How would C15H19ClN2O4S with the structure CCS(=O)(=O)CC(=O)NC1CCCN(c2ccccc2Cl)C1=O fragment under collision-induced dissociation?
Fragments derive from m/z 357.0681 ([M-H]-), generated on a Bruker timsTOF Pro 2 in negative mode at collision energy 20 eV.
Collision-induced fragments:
107.018   1000
249.043   436
78.987   389
357.069   185
